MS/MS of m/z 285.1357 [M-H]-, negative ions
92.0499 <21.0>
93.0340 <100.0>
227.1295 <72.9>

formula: C15H18N4O2
fragments: 227.1295 C13H15N4-; 93.0340 C6H5O-; 92.0499 C6H6N-
smiles: C1Cc2nc(C)nn2CC1NC(=O)COc1ccccc1
instrument: Orbitrap ID-X
collision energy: 30% (normalized)
